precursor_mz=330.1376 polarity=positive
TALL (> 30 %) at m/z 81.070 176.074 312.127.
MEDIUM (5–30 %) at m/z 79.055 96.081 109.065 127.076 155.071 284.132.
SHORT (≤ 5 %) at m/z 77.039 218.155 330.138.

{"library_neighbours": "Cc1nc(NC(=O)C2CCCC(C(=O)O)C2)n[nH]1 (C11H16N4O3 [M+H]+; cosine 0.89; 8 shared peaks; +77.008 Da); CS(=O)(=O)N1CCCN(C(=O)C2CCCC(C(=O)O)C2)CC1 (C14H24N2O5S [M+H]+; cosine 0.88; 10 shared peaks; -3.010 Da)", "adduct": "[M+H]+", "candidate_formulas": "C15H23NO5S (+1.9 ppm), C10H18F3N5O4 (-2.3 ppm), C12H21F2NO7 (+5.2 ppm), C11H17ClFN9 (+7.2 ppm); 45 CHNOPSFCl formulas within 10 ppm", "formula": "C15H23NO5S", "precursor_ion": "C15H24NO5S+", "fragments": "312.127 C15H22NO4S+, 176.074 C7H14NO2S+, 127.076 C7H11O2+, 109.065 C7H9O+, 81.070 C6H9+", "smiles": "C(=C)CN(C(=O)C1CCC(C(=O)O)CC1)C1CCS(=O)(=O)C1", "instrument": "Bruker timsTOF Pro 2", "collision_energy": "stepped 20/40/60 eV", "ccs": "176.4"}
